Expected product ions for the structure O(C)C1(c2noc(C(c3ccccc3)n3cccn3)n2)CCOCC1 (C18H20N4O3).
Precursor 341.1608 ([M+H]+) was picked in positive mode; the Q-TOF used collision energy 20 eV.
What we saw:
mid [5-30%] at m/z 85.066; 211.087; 213.103; 241.098.
high [>30%] at m/z 115.076; 157.077; 279.125; 309.135.
Ion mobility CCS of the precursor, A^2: 182.1
